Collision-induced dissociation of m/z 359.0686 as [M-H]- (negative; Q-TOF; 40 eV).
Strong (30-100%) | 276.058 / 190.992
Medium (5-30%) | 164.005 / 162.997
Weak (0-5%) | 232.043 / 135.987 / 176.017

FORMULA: C15H15F3N2O3S
SMILES: c1cc2nc(NC(=O)C3CCOCC3)sc2cc1OCC(F)(F)F
NAME: N-[6-(2,2,2-trifluoroethoxy)-1,3-benzothiazol-2-yl]oxane-4-carboxamide
